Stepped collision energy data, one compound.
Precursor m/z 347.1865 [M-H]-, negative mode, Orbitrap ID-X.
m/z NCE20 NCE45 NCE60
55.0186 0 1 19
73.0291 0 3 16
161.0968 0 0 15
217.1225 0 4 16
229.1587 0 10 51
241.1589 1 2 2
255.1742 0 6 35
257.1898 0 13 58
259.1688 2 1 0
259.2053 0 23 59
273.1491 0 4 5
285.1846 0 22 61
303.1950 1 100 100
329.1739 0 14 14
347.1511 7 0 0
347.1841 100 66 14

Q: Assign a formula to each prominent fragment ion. 329.1739 C20H25O4-; 303.1950 C19H27O3-; 285.1846 C19H25O2-; 259.2053 C18H27O-; 257.1898 C18H25O-; 255.1742 C18H23O-; 229.1587 C16H21O-; 217.1225 C14H17O2-
MolecularFormula: C20H28O5
Compound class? Prenol lipids / Diterpenoids
NPClassifier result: Terpenoids > Diterpenoids
Compound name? Gibberellin A14
Identify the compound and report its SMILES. C=C1CC23CC1CCC2C1(C)CCC(O)C(C)(C(=O)O)C1C3C(=O)O
The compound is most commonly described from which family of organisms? Poaceae
